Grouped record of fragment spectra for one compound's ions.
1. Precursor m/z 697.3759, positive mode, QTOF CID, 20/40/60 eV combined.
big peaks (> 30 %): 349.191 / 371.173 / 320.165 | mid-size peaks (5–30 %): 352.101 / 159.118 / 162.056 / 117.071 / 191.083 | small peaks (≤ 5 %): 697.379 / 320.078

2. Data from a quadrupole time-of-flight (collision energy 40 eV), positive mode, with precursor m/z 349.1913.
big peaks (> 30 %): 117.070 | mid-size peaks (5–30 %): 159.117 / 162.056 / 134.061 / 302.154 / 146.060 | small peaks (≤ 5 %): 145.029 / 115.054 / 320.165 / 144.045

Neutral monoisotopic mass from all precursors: 348.1843 from 697.3759 as [2M+H]+; 348.1840 from 349.1913 as [M+H]+.
Question: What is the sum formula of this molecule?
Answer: C22H24N2O2
Question: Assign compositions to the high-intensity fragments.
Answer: from the [2M+H]+ precursor, 349.191 C22H25N2O2+; 320.165 C21H22NO2+; 162.056 C9H8NO2+; 159.118 C12H15+; 117.071 C9H9+
Question: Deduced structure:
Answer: CC1(CNC(=O)C2CNC(=O)c3ccccc32)CCCc2ccccc21
